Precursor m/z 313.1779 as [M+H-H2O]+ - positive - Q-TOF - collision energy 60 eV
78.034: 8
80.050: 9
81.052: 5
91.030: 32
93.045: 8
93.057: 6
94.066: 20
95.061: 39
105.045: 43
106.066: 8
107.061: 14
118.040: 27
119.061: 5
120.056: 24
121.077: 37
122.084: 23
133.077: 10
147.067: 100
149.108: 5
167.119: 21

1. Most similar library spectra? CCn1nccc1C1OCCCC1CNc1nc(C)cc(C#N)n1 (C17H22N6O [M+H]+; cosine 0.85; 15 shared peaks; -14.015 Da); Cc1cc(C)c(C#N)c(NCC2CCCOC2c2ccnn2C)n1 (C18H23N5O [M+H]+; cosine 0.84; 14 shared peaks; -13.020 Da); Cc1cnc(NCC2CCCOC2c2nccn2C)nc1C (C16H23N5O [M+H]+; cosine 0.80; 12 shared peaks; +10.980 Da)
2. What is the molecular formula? C16H22N6O2
3. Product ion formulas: 147.067 C7H7N4+; 121.077 C7H9N2+; 120.056 C6H6N3+; 118.040 C6H4N3+; 105.045 C6H5N2+; 95.061 C5H7N2+; 94.066 C6H8N+; 91.030 C5H3N2+
4. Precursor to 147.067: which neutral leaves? C9H14N2O
5. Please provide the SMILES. c1(C)cc(C)nn1CC(=O)NC1CCOCC1Nc1ccncn1
